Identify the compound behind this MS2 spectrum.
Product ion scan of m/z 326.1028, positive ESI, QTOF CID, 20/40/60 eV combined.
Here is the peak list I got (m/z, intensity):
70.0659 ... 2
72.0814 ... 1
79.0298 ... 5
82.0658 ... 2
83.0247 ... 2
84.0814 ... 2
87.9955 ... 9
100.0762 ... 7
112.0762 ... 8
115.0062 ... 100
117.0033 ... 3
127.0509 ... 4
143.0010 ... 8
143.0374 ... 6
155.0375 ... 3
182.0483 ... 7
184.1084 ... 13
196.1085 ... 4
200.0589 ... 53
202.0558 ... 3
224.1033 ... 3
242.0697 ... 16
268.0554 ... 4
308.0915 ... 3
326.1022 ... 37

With [M+H]+ as the ion type, we get M = 326.1028 - 1.0073 = 325.0955.
Of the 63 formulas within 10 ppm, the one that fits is C13H16ClN5O3 (+4.2 ppm, RDBE 8).
The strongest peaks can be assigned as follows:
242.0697 C10H13ClN3O2+, loss of C3H4N2O
200.0589 C8H11ClN3O+, loss of C5H6N2O2
184.1084 C8H14N3O2+, loss of C5H3ClN2O
182.0483 C8H9ClN3+, loss of C5H8N2O3
143.0010 C5H4ClN2O+, loss of C8H13N3O2
115.0062 C4H4ClN2+, loss of C9H13N3O3
112.0762 C6H10NO+, loss of C7H7ClN4O2
100.0762 C5H10NO+, loss of C8H7ClN4O2; methylene-morpholinium
79.0298 C4H3N2+, loss of C9H14ClN3O3
Output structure Cc1noc(C2CN(C(=O)Cn3cc(Cl)cn3)CC(C)O2)n1, formula C13H16ClN5O3.
Stereo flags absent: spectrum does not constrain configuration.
